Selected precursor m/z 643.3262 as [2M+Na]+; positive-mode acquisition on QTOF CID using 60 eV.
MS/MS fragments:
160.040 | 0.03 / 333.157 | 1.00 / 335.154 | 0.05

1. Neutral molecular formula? C19H22N2O2
2. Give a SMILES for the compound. Cc1ccc(C)c(C2CCCN2C(=O)c2c[nH]c(C)cc2=O)c1
